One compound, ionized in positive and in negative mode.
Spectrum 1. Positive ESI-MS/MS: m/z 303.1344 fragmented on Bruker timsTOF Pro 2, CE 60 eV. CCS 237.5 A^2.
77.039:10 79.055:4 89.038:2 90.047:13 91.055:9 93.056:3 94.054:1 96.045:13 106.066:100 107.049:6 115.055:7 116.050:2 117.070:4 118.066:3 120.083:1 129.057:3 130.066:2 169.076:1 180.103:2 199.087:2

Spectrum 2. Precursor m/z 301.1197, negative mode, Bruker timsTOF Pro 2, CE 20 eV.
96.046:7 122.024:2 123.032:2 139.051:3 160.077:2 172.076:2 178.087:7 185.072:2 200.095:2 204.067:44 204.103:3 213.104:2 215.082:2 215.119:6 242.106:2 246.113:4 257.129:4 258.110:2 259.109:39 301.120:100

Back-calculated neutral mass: 302.1271 from 303.1344 as [M+H]+, 302.1270 from 301.1197 as [M-H]-.
Deduce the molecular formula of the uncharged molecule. C16H18N2O4
Give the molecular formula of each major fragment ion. from the [M-H]- precursor, 259.109 C14H15N2O3-, 215.119 C13H15N2O-, 204.067 C11H10NO3-, 178.087 C10H12NO2-, 96.046 C5H6NO-
Connectivity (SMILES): Cc1cc(CC(=O)Nc2ccc(CC(C)C(=O)O)cc2)no1
